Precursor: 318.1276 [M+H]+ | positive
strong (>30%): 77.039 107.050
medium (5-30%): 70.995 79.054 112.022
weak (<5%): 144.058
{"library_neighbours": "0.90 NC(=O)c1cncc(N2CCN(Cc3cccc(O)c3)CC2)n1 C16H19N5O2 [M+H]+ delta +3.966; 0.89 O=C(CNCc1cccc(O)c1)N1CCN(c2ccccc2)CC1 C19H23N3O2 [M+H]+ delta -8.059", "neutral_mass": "317.1198", "candidate_formulas": "C16H19N3O2S (+1.7 ppm), C13H23ClF3NS (+3.6 ppm), C12H25ClFNO3S (-7.7 ppm), C16H16FN3O3 (+8.7 ppm), C14H18F3N3S (+9.4 ppm); 48 CHNOPSFCl formulas within 10 ppm", "formula": "C16H19N3O2S", "groups": "phenol, urea, benzene ring, thiazole", "smiles": "Cc1nc(CNC(=O)N(Cc2cccc(O)c2)C2CC2)cs1", "instrument": "Bruker timsTOF Pro 2", "collision_energy": "60 eV", "ccs": "172.6"}
